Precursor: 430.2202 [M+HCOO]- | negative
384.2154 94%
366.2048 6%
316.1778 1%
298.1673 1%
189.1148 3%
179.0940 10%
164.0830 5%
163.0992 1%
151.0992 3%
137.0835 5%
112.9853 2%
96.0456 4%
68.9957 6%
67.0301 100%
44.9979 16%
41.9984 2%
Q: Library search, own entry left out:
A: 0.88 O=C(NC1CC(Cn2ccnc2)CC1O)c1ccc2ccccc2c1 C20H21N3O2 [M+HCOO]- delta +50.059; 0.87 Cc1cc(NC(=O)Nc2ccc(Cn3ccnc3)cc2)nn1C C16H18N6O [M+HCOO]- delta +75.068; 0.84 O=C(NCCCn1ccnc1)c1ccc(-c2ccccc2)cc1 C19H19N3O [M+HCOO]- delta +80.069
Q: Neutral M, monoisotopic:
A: 385.2226
Q: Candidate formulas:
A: C16H31ClF3N5 (0.0 ppm), C19H27N7O2 (-1.6 ppm), C12H32FN9S2 (+3.6 ppm); 26 CHNOPSFCl formulas within 5 ppm
Q: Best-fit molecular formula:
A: C19H27N7O2
Q: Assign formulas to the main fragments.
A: 384.2154 C19H26N7O2-; 366.2048 C19H24N7O-; 179.0940 C8H11N4O-; 137.0835 C6H9N4-; 67.0301 C3H3N2-
Q: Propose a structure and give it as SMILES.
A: CN(C)c1cc(N2CC(O)CC2CNC(=O)C2CC(n3ccnc3)C2)ncn1
Q: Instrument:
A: Orbitrap ID-X, MSn scans merged into one pseudo-MS2
Q: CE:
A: NCE 15/20/40/60 merged
